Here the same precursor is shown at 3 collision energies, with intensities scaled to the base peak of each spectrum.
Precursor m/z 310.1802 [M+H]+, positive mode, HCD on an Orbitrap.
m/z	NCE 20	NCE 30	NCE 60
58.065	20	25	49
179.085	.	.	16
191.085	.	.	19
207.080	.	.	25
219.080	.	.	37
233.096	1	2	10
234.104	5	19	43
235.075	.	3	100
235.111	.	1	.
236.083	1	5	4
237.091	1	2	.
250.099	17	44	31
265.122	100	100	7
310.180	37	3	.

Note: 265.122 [C18H17O2+] is the top peak at low CE, replaced by 235.075 [C16H11O2+] once the energy is high.
fragments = 265.122 C18H17O2+, 250.099 C17H14O2+, 235.075 C16H11O2+, 234.104 C17H14O+, 219.080 C16H11O+, 207.080 C15H11O+, 191.085 C15H11+, 179.085 C14H11+
formula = C20H23NO2
class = Alkaloids and derivatives / 6,6a-secoaporphines
smiles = COc1cc(CCN(C)C)c2ccc3ccccc3c2c1OC
name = Atherosperminine
main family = Annonaceae
